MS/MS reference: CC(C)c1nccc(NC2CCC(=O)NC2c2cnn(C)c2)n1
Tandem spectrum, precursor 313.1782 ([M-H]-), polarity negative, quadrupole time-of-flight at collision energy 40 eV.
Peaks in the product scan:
w, up to 5%:
133.042 [C7H5N2O-], 176.082 [C9H10N3O-]
m, 5 to 30%:
176.119 [C10H14N3-], 149.107 [C9H13N2-]
s, over 30%:
136.088 [C7H10N3-]
Collision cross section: 177.4
